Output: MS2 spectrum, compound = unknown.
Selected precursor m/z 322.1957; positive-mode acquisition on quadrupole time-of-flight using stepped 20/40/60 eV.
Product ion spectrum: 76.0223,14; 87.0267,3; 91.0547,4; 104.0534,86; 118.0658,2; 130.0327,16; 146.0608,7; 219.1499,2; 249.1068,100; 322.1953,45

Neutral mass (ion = [M+H]+): 322.1957 - 1.0073 = 321.1884 Da.
formula_candidates=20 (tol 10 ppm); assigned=C17H27N3OS; error=+2.9 ppm; rdbe=6
What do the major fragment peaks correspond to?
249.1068 C13H17N2OS+, loss of diethylamine (C4H11N)
146.0608 C9H8NO+, loss of C8H20N2S
130.0327 C5H8NOS+, loss of C12H20N2
104.0534 C4H10NS+, loss of C13H18N2O
91.0547 C7H7+, loss of C10H21N3OS; benzyl/tropylium
76.0223 C2H6NS+, loss of C15H22N2O
Bond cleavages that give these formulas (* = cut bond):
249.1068 *Cc1ccc(CNC(=O)N2CCSCC2)cc1
146.0608 *Cc1ccc(CNC(*)=O)cc1
130.0327 *C(=O)N1CCSCC1
104.0534 *N1CCSCC1
Assigned: N-({4-[(diethylamino)methyl]phenyl}methyl)thiomorpholine-4-carboxamide / C17H27N3OS / CCN(CC)Cc1ccc(CNC(=O)N2CCSCC2)cc1
